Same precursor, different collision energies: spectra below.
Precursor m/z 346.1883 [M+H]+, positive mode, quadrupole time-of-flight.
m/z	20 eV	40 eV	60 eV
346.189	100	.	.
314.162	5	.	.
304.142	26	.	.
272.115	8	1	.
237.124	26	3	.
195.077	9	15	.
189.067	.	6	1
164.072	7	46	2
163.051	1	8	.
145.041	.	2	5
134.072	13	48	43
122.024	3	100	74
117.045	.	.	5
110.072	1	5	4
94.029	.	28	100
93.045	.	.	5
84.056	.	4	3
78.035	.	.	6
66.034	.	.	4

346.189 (C17H24N5O3+) dominates at low energy and 94.029 (C5H4NO+) at high energy.
Q: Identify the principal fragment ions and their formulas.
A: 304.142 C14H18N5O3+, 237.124 C12H17N2O3+, 195.077 C9H11N2O3+, 164.072 C9H10NO2+, 134.072 C7H8N3+, 122.024 C6H4NO2+, 94.029 C5H4NO+
Q: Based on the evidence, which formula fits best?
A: C17H23N5O3
Q: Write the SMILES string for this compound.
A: COC1CC(c2nc(C)n[nH]2)N(C(=O)c2ccnc(OC(C)C)c2)C1
Q: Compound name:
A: 4-[(2S,4R)-4-methoxy-2-(3-methyl-1H-1,2,4-triazol-5-yl)pyrrolidine-1-carbonyl]-2-(propan-2-yloxy)pyridine
